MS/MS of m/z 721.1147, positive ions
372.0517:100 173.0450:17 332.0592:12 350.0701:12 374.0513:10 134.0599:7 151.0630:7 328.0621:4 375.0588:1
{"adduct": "[2M+Na]+", "neutral_mass": "349.0620", "formula": "C16H15NO6S", "smiles": "C1COc2c(cccc2S(=O)(=O)N(C)c2ccccc2C(=O)O)O1", "instrument": "Bruker timsTOF Pro 2", "collision_energy": "40 eV", "ccs": "254.4"}
